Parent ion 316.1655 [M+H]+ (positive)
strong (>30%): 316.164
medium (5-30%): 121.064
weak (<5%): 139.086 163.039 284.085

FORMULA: C17H21N3O3
SMILES: COc1ccc(CNC(=O)Cn2cnc(C(C)C)cc2=O)cc1
INSTRUMENT: Orbitrap ID-X
COLLISION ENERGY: 20% (normalized)
